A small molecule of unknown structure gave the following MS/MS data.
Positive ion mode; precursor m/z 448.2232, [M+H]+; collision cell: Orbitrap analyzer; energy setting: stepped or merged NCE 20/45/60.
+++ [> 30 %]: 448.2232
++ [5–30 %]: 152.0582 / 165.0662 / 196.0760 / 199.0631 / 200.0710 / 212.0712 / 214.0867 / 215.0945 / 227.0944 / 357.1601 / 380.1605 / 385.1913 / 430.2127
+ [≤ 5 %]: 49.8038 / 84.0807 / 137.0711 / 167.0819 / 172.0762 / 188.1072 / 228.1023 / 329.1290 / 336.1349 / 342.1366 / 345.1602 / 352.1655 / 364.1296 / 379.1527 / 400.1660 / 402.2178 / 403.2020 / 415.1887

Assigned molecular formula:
C26H29N3O4
Proposed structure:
N12CCCC13CC1C(C)(C)C4=Nc5c(ccc6c5C=CC(C)(C)O6)C4(O)CC1(NC3=O)C2=O
Proposed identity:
Taichunamide H
Documented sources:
Aspergillus versicolor
